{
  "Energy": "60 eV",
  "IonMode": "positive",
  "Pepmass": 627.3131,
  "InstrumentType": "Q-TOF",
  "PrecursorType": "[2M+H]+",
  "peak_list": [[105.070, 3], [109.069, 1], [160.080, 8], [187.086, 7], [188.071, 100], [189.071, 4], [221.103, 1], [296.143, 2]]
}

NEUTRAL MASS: 313.1539
FORMULA: C16H19N5O2
FRAGMENTS: 188.071 C11H10NO2+; 187.086 C11H11N2O+
SMILES: Cc1nnc(C(C)NC(=O)c2ccccc2N2CCCC2=O)[nH]1
